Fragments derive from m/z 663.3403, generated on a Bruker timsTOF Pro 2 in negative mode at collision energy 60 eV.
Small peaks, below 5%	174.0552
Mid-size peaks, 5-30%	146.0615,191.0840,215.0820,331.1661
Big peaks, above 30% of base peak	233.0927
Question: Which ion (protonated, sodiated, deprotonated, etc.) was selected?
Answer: [2M-H]-
Question: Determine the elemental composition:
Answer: C18H24N2O4
Question: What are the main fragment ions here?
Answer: 331.1661 C18H23N2O4-, 233.0927 C12H13N2O3-, 215.0820 C12H11N2O2-, 191.0840 C10H11N2O2-, 146.0615 C9H8NO-
Question: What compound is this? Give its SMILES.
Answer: CC(NC(=O)CC1(O)CCCCC1)c1ccc2c(c1)NC(=O)CO2
